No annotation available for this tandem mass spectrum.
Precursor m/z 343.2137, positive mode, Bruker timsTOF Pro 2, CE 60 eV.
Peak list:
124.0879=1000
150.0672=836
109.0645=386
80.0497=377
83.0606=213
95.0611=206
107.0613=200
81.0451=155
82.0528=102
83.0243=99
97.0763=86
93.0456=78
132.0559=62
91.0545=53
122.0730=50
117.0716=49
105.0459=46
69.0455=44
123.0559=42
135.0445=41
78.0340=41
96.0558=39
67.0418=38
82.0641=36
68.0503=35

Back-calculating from [M+H]+, 343.2137 - 1.0073 yields a neutral mass of 342.2064 Da.
formula_candidates=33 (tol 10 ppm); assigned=C19H26N4O2; error=+2.5 ppm; rdbe=9
Subformula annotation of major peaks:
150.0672 C7H8N3O+, loss of C12H19NO
124.0879 C6H10N3+, loss of C13H17NO2
95.0611 C5H7N2+, loss of C14H20N2O2
83.0606 C4H7N2+, loss of C15H20N2O2
80.0497 C5H6N+, loss of C14H21N3O2
Observed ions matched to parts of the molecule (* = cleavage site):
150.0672 *CCc1cc(NC(*)=O)n(C)n1
124.0879 *CCc1cc(N*)n(C)n1
95.0611 *Cc1cc(*)n(C)n1
83.0606 *c1cc(*)n(C)n1
With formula C19H26N4O2, the structure that explains the spectrum is COCCc1cc(NC(=O)NCC2(C)Cc3ccccc3C2)n(C)n1.
